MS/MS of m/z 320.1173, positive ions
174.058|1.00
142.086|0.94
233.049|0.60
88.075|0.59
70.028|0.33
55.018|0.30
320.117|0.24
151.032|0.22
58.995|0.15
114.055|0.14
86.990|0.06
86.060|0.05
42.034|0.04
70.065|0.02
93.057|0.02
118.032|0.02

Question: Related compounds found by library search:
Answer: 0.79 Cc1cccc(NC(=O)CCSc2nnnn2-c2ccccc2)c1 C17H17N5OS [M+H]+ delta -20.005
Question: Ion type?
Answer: [M+H]+
Question: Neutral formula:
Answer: C14H17N5O2S
Question: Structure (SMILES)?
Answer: O=C(CCSc1nnnn1-c1ccccc1)N1CCOCC1
Question: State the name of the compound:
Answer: 4-{3-[(1-phenyl-1H-tetrazol-5-yl)thio]propanoyl}morpholine
Question: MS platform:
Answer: Orbitrap ID-X
Question: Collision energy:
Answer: stepped or merged NCE 15/20/60
